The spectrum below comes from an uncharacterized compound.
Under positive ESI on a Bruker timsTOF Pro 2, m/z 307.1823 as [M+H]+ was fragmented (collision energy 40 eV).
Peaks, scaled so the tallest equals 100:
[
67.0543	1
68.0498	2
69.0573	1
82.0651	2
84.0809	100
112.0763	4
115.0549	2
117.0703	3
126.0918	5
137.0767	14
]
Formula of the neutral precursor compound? C17H23FN2O2. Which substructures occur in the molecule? amide, benzene ring, pyrrolidine, aryl fluoride. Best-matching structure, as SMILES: CC(=O)N1CCC(C)(C(=O)NCCc2ccc(F)cc2C)C1.
